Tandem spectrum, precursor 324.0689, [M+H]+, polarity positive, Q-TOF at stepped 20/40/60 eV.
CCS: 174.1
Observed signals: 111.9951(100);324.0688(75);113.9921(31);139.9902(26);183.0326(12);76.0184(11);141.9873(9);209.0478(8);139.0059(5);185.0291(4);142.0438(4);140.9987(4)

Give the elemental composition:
C13H14ClN5OS
Translate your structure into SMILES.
Cc1nsc(N2CCN(C(=O)c3ccc(Cl)cn3)CC2)n1
